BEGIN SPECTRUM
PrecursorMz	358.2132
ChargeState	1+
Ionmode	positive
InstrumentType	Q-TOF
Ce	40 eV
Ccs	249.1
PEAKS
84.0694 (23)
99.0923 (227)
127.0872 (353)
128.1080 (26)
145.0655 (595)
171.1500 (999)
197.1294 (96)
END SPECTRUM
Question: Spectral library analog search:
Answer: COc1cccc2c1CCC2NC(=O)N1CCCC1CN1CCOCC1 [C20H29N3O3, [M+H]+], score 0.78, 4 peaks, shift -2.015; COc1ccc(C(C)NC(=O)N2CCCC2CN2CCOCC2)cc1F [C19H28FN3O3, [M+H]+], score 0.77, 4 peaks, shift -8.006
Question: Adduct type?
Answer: [M+H]+
Question: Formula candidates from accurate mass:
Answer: C20H27N3O3 (+1.9 ppm), C17H34ClF2NS (-2.6 ppm), C18H24FN7 (-5.0 ppm), C16H23N9O (+9.4 ppm); 41 CHNOPSFCl formulas within 10 ppm
Question: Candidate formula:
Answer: C20H27N3O3
Question: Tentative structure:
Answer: Cc1c(CNC(=O)N2CCN(CC3CCOC3)CC2)oc2ccccc12
